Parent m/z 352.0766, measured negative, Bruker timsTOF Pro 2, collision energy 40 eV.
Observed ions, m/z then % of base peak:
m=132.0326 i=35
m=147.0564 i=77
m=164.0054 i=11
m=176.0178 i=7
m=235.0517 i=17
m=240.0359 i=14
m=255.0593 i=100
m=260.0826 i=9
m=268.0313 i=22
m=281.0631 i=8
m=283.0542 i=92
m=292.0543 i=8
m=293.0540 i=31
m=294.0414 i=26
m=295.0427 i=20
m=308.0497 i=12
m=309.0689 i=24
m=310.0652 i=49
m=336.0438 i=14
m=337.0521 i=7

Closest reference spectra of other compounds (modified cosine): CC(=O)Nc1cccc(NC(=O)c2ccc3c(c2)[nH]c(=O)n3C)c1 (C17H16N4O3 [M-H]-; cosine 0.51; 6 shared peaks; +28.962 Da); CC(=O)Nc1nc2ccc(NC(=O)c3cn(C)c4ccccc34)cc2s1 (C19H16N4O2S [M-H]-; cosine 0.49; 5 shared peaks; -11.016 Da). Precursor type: [M-H]-. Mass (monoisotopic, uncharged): 353.0834. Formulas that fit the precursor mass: C18H15N3O3S (+1.3 ppm), C16H17F2N3S2 (+1.9 ppm), C10H19F4N3O2S2 (-4.5 ppm), C9H18F3N3O6S (-8.4 ppm); 104 CHNOPSFCl formulas within 10 ppm. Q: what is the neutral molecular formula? C18H15N3O3S. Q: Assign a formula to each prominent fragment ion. 336.0438 C17H10N3O3S-; 310.0652 C16H12N3O2S-; 309.0689 C17H13N2O2S-; 308.0497 C16H10N3O2S-; 293.0540 C17H11NO2S-; 292.0543 C16H10N3OS-; 283.0542 C15H11N2O2S-; 255.0593 C14H11N2OS-. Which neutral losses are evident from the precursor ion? CHNO (isocyanic acid) to 309.0689. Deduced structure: COc1cccc(Nc2nc(-c3ccc4c(c3)NC(=O)CO4)cs2)c1. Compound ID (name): 6-{2-[(3-methoxyphenyl)amino]-1,3-thiazol-4-yl}-3,4-dihydro-2H-1,4-benzoxazin-3-one.
